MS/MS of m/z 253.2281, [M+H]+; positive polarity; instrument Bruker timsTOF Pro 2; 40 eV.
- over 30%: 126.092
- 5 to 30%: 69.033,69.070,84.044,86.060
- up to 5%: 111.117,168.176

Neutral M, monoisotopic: 252.2202. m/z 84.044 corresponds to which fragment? C4H6NO+. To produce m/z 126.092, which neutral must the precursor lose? C8H17N. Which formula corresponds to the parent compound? C15H28N2O. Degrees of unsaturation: 3. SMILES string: CCC1CCC(N(C(=O)CCCN)C2CC2)CC1.
